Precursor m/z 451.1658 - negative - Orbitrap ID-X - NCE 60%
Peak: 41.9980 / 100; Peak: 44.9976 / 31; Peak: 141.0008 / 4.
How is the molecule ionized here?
[M+HCOO]-
Determine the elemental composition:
C19H26N4O4S
Which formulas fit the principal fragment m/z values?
41.9980 CNO-
Going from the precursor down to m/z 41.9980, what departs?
C19H27N3O5S
Structure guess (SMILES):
CC1CCN(CCNC(=O)c2nc(CCS(=O)(=O)c3ccccc3)no2)CC1
So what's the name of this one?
3-[2-(BENZENESULFONYL)ETHYL]-N-[2-(4-METHYLPIPERIDIN-1-YL)ETHYL]-1,2,4-OXADIAZOLE-5-CARBOXAMIDE
